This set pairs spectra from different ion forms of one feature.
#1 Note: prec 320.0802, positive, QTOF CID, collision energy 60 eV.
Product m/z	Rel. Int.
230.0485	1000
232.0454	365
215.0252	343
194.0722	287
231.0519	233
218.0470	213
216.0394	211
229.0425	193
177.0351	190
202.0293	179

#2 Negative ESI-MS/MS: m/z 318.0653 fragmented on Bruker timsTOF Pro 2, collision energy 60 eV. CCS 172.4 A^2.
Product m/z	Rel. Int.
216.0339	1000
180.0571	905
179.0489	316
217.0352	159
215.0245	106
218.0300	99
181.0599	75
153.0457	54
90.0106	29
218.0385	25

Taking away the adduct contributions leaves 319.0729 from 320.0802 as [M+H]+; 319.0726 from 318.0653 as [M-H]-.
{"formula": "C15H14ClN3O3", "fragments": "from the [M-H]- precursor, 216.0339 C11H7ClN3-; 180.0571 C11H6N3-; 153.0457 C10H5N2-", "name": "3-[(8-chloro-3-cyano-6-methylquinolin-4-yl)amino]-2-hydroxy-2-methylpropanoic acid", "smiles": "Cc1cc(Cl)c2ncc(C#N)c(NCC(C)(O)C(=O)O)c2c1"}
